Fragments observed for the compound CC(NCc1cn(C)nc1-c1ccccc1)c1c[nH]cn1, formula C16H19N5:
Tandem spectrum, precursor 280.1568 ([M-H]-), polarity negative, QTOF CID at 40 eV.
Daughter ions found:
high (over 30%) at m/z 93.0450 [C5H5N2-], 157.0773 [C10H9N2-].
mid (5 to 30%) at m/z 80.0362, 114.0485, 184.0865.
low (up to 5%) at m/z 94.0405 [C4H4N3-], 96.0695 [C5H8N2-], 264.1264 [C15H14N5-].
